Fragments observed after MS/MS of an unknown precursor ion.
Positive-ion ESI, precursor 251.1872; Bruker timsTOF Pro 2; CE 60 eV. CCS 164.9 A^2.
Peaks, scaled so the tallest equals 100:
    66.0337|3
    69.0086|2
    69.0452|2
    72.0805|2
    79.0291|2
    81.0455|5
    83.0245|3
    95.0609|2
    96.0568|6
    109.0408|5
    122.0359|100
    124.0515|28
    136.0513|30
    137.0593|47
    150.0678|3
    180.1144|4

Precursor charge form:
[M+H]+
Q: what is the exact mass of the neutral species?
250.1794
Peak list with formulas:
180.1144 C9H14N3O+; 137.0593 C6H7N3O+; 136.0513 C6H6N3O+; 124.0515 C5H6N3O+; 122.0359 C5H4N3O+; 109.0408 C5H5N2O+; 96.0568 C4H6N3+; 81.0455 C4H5N2+
Assign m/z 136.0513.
C6H6N3O+
Give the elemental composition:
C13H22N4O
What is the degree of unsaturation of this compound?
5
Does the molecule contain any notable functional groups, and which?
urea, pyrrolidine, pyrazole
SMILES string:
CC(C)Cc1cc(NC(=O)N2CCCC2)n(C)n1
